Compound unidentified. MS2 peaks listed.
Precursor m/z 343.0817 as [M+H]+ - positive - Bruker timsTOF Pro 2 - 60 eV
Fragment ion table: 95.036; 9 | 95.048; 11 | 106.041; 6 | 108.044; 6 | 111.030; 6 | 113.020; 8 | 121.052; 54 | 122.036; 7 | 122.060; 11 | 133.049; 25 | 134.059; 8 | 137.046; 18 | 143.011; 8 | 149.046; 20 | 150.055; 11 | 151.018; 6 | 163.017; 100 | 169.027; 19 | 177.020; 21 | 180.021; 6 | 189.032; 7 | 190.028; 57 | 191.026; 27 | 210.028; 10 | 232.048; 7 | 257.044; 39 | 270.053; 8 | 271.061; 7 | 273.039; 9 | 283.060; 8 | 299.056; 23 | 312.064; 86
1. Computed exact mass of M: 342.0740
2. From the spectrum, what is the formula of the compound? C14H10F4N4O2
3. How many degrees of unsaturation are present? 10
4. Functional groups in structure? methoxy; benzene ring; pyrimidine; trifluoromethyl; aryl fluoride
5. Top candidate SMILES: COCc1cc(Oc2ccc(F)c(C(F)(F)F)c2)n2ncnc2n1
6. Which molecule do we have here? 7-[4-fluoro-3-(trifluoromethyl)phenoxy]-5-(methoxymethyl)-[1,2,4]triazolo[1,5-a]pyrimidine
